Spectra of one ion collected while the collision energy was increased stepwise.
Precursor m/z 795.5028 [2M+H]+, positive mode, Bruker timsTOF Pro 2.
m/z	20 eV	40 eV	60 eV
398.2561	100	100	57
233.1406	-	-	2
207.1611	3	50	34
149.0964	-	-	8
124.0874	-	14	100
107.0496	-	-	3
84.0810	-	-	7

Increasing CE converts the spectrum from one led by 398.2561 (C22H32N5O2+) to one led by 124.0874 (C6H10N3+).
{"fragments": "398.2561 C22H32N5O2+; 207.1611 C11H19N4+; 124.0874 C6H10N3+", "formula": "C22H31N5O2", "smiles": "C(NC(=O)N1CCCCC1c1nnc2n1CCCC2)c1ccc(OCCC)cc1"}
